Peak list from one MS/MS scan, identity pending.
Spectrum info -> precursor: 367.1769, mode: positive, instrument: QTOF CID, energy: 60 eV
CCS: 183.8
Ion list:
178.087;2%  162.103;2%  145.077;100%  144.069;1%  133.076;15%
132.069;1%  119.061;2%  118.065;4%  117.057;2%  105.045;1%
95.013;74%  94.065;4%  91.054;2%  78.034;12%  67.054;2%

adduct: [M+H]+
fragments: 145.077 C9H9N2+, 133.076 C8H9N2+, 95.013 C5H3O2+
formula: C20H22N4O3
groups: amide; pyridine; piperidine; furan; imidazole
smiles: N1(C(=O)c2ccco2)CCCC(C(=O)NCCc2cn3ccccc3n2)C1
name: 1-(furan-2-carbonyl)-N-(2-{imidazo[1,2-a]pyridin-2-yl}ethyl)piperidine-3-carboxamide
